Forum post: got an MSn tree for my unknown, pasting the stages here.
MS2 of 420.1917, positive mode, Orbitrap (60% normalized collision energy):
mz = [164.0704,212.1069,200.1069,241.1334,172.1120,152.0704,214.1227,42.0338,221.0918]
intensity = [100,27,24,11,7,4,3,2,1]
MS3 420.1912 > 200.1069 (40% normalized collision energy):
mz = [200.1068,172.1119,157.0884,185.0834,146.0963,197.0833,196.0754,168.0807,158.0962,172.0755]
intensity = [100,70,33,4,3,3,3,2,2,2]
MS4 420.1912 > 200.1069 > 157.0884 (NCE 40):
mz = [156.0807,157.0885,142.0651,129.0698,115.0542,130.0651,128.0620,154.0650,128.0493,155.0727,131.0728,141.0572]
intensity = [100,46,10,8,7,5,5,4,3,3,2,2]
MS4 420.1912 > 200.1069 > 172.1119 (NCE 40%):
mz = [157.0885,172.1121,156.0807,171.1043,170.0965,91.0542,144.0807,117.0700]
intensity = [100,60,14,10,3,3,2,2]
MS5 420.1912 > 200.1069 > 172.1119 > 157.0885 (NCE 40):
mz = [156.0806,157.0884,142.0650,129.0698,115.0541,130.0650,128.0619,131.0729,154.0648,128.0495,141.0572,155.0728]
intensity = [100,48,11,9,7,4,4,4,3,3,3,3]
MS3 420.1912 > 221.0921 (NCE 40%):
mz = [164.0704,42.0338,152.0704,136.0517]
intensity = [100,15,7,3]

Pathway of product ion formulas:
C24H26N3O4+ -(C11H12N2O3)-> C13H14NO+ -(C2H3O)-> C11H11N+
C24H26N3O4+ -(C11H12N2O3)-> C13H14NO+ -(CO)-> C12H14N+ -(CH3)-> C11H11N+
C24H26N3O4+ -(C13H13NO)-> C11H13N2O3+
Adduct: [M+H]+
Formula: C24H25N3O4
Smiles: Cc1cc(C)c2[nH]c3c(c(=O)c2c1)CN(CC(=O)Nc1ccc2c(c1)OCCO2)CC3
